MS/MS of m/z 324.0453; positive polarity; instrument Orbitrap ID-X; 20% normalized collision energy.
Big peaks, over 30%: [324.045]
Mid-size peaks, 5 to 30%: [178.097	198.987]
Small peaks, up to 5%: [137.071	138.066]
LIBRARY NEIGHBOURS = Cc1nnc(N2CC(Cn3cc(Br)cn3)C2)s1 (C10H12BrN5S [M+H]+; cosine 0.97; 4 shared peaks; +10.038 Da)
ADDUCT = [M+H]+
FORMULA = C12H14BrN5O
PRECURSOR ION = C12H15BrN5O+
FRAGMENTS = 198.987 C7H8BrN2+; 178.097 C9H12N3O+; 138.066 C6H8N3O+
SMILES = COc1cc(N2CC(Cn3cc(Br)cn3)C2)ncn1
